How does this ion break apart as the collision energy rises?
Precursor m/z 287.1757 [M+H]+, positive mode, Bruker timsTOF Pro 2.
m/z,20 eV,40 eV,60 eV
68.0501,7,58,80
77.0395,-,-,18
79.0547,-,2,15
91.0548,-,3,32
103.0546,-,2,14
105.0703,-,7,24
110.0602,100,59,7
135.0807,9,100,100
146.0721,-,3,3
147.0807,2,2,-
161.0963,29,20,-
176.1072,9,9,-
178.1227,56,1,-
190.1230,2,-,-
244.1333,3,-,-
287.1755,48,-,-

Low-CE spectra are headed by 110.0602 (C6H8NO+); high-CE spectra are headed by 135.0807 (C9H11O+).
Fragments	178.1227 C11H16NO+; 161.0963 C11H13O+; 135.0807 C9H11O+; 110.0602 C6H8NO+; 105.0703 C8H9+; 103.0546 C8H7+; 91.0548 C7H7+; 79.0547 C6H7+
Formula	C17H22N2O2
Smiles	COc1ccc2c(c1)CCCN(Cc1c(C)noc1C)C2
Name	2-[(3,5-dimethyl-1,2-oxazol-4-yl)methyl]-7-methoxy-2,3,4,5-tetrahydro-1H-2-benzazepine
